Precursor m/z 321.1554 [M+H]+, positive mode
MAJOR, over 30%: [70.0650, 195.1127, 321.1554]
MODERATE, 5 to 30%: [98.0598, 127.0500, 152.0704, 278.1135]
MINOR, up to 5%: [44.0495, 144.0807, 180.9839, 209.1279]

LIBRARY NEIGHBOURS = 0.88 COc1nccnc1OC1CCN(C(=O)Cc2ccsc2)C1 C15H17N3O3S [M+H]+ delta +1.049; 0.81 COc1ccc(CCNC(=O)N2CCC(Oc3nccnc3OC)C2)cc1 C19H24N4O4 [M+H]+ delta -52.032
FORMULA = C15H20N4O4
PRECURSOR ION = C15H21N4O4+
INSTRUMENT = Orbitrap ID-X
COLLISION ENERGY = NCE 20
